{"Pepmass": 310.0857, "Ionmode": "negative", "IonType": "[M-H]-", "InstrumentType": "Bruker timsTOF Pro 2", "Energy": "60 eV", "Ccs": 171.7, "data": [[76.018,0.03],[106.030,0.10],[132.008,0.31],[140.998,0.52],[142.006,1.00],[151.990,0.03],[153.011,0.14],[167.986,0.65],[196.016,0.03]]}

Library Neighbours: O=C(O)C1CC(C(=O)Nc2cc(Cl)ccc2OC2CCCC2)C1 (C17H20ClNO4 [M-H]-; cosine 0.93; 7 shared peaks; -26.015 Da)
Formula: C15H18ClNO4
Fragments: 167.986 C7H3ClNO2-; 153.011 C8H6ClO-; 142.006 C6H5ClNO-; 132.008 C7H2NO2-; 106.030 C6H4NO-
Name: rac-(1R,3S)-3-[(4-chloro-2-ethoxyphenyl)carbamoyl]cyclopentane-1-carboxylic acid
Smiles: CCOc1cc(Cl)ccc1NC(=O)C1CCC(C(=O)O)C1
